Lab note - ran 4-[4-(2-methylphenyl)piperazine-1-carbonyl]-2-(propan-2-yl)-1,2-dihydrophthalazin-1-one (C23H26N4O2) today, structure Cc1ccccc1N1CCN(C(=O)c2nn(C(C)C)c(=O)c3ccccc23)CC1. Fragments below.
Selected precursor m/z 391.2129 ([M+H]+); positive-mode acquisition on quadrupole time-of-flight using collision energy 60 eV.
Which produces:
abundant	90.035 [C6H4N+]	117.046 [C7H5N2+]	130.031 [C8H4NO+]	145.041 [C8H5N2O+]
less abundant	102.035 [C7H4N+]	173.036 [C9H5N2O2+]
low abundance	89.039 [C7H5+]
